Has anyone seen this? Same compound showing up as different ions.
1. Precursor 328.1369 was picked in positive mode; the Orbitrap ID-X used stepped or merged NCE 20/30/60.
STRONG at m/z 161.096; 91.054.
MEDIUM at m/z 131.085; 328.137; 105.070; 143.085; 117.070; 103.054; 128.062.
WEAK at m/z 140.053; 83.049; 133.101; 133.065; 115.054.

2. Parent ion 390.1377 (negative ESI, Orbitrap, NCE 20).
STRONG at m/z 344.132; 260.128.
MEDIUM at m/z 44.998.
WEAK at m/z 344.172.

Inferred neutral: 345.1402 from 328.1369 as [M+H-H2O]+, 345.1395 from 390.1377 as [M+HCOO]-
- Anyone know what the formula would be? C19H23NO3S
- Fragment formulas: from the [M+HCOO]- precursor, 344.132 C19H22NO3S-; 260.128 C15H18NO3-
- Structure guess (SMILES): C(C)(O)(CNC(=O)C1(c2ccccc2)CCOCC1)c1cccs1
